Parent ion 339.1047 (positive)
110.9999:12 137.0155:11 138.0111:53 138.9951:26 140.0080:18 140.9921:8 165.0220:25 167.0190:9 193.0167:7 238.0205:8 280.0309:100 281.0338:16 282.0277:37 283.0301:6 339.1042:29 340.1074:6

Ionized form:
[M+H]+
What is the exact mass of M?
338.0968
What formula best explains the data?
C15H19ClN4OS
Which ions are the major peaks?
280.0309 C12H11ClN3OS+; 238.0205 C10H9ClN3S+; 110.9999 C6H4Cl+
What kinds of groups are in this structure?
amide; thioether; benzene ring; aryl chloride
Substance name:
2-{[5-(3-chlorophenyl)-4-ethyl-4H-1,2,4-triazol-3-yl]sulfanyl}-N-propylacetamide
Elucidated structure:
c1c(Cl)cccc1-c1nnc(SCC(=O)NCCC)n1CC
Instrument:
Bruker timsTOF Pro 2
Energy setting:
stepped 20/40/60 eV
Collision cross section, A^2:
184.0
